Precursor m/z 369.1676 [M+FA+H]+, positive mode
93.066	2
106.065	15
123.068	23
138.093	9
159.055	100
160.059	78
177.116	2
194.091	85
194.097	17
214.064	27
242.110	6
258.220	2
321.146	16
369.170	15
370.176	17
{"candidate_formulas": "C17H18N6O (+2.0 ppm), C17H26N2S2 (+3.4 ppm), C15H28FO2PS (+5.2 ppm), C11H23ClN6O3 (+8.8 ppm); 39 CHNOPSFCl formulas within 10 ppm", "formula": "C17H18N6O", "name": "N-methyl-6-{5-methylimidazo[1,2-a]pyridine-2-carbonyl}-5H,6H,7H,8H-pyrido[4,3-c]pyridazin-3-amine", "smiles": "c12cc(NC)nnc1CCN(C(=O)c1cn3c(C)cccc3n1)C2", "instrument": "Bruker timsTOF Pro 2", "collision_energy": "stepped 20/40/60 eV", "ccs": "194.5"}
